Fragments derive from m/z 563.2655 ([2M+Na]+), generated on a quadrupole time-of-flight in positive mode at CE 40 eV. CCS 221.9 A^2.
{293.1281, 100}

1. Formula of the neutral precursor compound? C13H19FN2O3
